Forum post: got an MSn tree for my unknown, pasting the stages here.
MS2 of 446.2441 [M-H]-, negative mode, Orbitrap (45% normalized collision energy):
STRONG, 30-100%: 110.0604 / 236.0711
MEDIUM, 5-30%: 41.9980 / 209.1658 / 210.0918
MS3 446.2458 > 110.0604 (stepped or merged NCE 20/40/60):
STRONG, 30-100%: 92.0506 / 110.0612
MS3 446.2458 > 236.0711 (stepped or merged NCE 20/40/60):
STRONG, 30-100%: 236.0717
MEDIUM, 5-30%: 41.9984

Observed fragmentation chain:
C27H32N3O3- -(C21H24N2O2)-> C6H8NO-
C27H32N3O3- -(C12H22N2O)-> C15H10NO2-
1. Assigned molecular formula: C27H33N3O3
2. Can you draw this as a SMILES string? CC1CCN(C(=O)C2CCN(C(=O)Nc3cccc(-c4ccc5c(c4)CCO5)c3)CC2)CC1
